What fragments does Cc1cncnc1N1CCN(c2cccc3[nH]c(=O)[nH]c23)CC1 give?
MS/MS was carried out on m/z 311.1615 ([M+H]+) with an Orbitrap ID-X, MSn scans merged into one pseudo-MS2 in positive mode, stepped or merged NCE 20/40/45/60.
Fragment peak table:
136.0869 ... 100 <C7H10N3+>
311.1616 ... 59 <C16H19N6O+>
66.0338 ... 29 <C4H4N+>
176.0819 ... 11 <C9H10N3O+>
162.1025 ... 11 <C9H12N3+>
109.0760 ... 10
93.0447 ... 8 <C5H5N2+>
44.0495 ... 8 <C2H6N+>
134.0473 ... 4 <C7H6N2O+>
95.0603 ... 3 <C5H7N2+>
83.0603 ... 2 <C4H7N2+>
131.0602 ... 2 <C8H7N2+>
134.0712 ... 2 <C7H8N3+>
